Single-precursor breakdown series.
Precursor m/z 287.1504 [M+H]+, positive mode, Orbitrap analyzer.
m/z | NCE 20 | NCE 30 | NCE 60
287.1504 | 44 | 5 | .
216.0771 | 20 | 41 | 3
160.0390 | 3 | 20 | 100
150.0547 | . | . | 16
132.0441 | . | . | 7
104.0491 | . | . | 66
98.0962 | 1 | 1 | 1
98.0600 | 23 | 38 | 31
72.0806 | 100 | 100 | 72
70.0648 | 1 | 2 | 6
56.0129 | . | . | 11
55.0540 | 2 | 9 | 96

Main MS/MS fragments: 216.0771 C11H10N3O2+, 104.0491 C7H6N+, 98.0600 C5H8NO+, 72.0806 C4H10N+, 56.0129 C2H2NO+, 55.0540 C4H7+
Predicted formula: C15H18N4O2
Compound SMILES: Cc1noc(-c2ccc(C)c(NC(=O)N3CCCC3)c2)n1
